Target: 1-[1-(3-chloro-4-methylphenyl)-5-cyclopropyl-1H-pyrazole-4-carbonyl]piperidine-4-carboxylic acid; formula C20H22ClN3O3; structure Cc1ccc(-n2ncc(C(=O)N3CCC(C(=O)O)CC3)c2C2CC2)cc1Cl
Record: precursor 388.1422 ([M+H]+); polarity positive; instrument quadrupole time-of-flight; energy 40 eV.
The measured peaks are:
Tall, 30-100%: [259.0643 [C14H12ClN2O+], 231.0695 [C13H12ClN2+]]
Medium, 5-30%: [196.1004, 192.0586, 195.0930]
Short, 0-5%: [388.1438 [C20H23ClN3O3+], 224.0949, 243.0330 [C13H8ClN2O+], 216.0461, 209.0724, 204.0587, 233.0519, 223.0879, 230.0607, 229.0534 [C13H10ClN2+], 110.0608 [C6H8NO+]]
